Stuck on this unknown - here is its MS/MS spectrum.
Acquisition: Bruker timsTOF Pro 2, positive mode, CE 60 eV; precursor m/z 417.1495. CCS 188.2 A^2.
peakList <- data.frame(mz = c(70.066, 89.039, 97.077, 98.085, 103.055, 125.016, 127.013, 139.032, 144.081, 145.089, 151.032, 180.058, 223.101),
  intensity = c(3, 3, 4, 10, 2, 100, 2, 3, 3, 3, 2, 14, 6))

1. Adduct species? [M+H]+
2. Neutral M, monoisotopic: 416.1415
3. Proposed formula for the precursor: C21H23ClFN4O2+
4. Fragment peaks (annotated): 125.016 C7H6Cl+, 98.085 C5H10N2+, 97.077 C5H9N2+, 89.039 C7H5+, 70.066 C4H8N+
5. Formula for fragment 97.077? C5H9N2+
6. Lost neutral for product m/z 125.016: C14H17FN4O2
7. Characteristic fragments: 125.016 = chlorobenzyl
8. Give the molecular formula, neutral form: C21H22ClFN4O2
9. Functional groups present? tertiary amine; benzene ring; piperazine; aryl fluoride; aryl chloride
10. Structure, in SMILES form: Fc1ccc(OCc2noc(CN3CCN(Cc4cccc(Cl)c4)CC3)n2)cc1
